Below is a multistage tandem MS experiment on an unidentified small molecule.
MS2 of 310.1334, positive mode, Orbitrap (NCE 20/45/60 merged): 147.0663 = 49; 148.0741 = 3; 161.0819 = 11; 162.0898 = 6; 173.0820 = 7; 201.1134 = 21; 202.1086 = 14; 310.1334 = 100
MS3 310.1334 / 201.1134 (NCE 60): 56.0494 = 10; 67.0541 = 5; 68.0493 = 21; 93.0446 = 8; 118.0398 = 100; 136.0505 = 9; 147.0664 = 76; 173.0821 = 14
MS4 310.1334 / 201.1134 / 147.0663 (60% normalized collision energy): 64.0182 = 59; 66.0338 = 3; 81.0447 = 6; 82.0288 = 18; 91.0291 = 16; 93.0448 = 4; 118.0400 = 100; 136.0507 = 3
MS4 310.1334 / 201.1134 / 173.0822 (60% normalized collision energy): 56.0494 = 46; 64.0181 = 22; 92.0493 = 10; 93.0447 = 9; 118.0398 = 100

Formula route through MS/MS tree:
C13H20N5O2S+, minus C2H7NO2S gives C11H13N4+, minus C4H6 gives C7H7N4+
C13H20N5O2S+, minus C2H7NO2S gives C11H13N4+, minus C2H4 gives C9H9N4+
1. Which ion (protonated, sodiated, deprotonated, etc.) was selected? [M+H]+
2. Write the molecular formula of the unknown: C13H19N5O2S
3. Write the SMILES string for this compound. CN(C1CCN(c2ncnc3[nH]ccc23)CC1)S(C)(=O)=O
